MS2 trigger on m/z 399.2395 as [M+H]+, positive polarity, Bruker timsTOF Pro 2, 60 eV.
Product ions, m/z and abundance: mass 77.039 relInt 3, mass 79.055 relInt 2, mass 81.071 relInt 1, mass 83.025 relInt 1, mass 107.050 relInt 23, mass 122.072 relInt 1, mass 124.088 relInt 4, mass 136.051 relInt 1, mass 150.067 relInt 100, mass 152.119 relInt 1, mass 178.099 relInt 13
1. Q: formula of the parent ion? C22H31N4O3+
2. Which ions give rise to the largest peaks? 178.099 C9H12N3O+; 150.067 C7H8N3O+; 124.088 C6H10N3+; 107.050 C7H7O+; 77.039 C6H5+
3. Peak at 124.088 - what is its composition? C6H10N3+
4. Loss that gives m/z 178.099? C13H19NO2
5. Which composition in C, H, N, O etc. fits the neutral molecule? C22H30N4O3
6. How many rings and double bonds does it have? 10
7. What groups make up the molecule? phenol; alcohol; urea; benzene ring; pyrazole
8. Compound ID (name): 3-(3-cyclobutyl-1-methyl-1H-pyrazol-5-yl)-1-(4-hydroxycyclohexyl)-1-[(3-hydroxyphenyl)methyl]urea
9. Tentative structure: Cn1nc(C2CCC2)cc1NC(=O)N(Cc1cccc(O)c1)C1CCC(O)CC1
